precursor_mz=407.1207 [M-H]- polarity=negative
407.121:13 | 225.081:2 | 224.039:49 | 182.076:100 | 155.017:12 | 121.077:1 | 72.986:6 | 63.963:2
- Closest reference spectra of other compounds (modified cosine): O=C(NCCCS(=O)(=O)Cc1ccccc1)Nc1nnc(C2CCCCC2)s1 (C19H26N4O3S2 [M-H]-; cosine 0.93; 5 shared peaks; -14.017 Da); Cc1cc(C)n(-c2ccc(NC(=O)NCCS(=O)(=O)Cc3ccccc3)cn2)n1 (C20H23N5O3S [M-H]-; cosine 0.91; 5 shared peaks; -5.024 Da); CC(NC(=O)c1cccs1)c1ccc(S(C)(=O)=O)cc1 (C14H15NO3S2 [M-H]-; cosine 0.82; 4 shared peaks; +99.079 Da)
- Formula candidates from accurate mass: C18H24N4O3S2 (-2.5 ppm), C18H27ClFO5P (+2.7 ppm), C22H23ClF2O3 (-5.9 ppm), C18H26F2O4S2 (+9.6 ppm); 194 CHNOPSFCl formulas within 10 ppm
- What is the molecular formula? C18H24N4O3S2
- From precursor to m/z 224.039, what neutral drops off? C8H13N3S
- Functional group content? sulfone, urea, benzene ring
- SMILES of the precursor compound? O=C(NCCS(=O)(=O)Cc1ccccc1)Nc1nnc(C2CCCCC2)s1
- Instrument: Bruker timsTOF Pro 2
- Which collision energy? 20/40/60 eV combined
- Collision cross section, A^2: 208.1
